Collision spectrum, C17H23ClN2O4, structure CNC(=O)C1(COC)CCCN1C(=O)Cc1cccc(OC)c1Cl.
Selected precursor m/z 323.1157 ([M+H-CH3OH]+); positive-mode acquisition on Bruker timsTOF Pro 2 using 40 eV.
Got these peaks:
82.068 168
114.092 999 C6H12NO+
155.027 741 C8H8ClO+
236.084 139 C13H15ClNO+
280.078 168
